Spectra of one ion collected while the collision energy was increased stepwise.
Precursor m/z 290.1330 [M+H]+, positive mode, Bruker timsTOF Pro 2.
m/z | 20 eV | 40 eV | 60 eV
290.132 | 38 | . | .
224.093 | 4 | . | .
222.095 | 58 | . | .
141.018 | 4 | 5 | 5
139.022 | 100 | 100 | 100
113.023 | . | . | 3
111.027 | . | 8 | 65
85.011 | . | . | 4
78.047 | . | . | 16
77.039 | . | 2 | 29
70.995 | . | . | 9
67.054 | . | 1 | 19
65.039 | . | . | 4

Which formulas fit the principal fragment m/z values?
222.095 C12H16NOS+, 139.022 C7H7OS+, 67.054 C5H7+
Formula:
C15H19N3OS
Structure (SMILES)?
n1ccn(C2CCCN(C(=O)c3cc(C)sc3C)C2)c1
Which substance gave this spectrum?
1-(2,5-dimethylthiophene-3-carbonyl)-3-(1H-imidazol-1-yl)piperidine
